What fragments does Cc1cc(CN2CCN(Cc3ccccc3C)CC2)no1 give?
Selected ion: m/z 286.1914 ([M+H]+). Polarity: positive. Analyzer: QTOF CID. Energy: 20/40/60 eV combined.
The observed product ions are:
{"mz": [77.0394,79.0550,83.0612,84.0690,97.0767,99.0923,103.0549,105.0705,180.1136,203.1548,286.1921],
 "intensity": [0.15,0.11,0.03,0.06,0.02,0.15,0.10,1.00,0.08,0.07,0.49]}
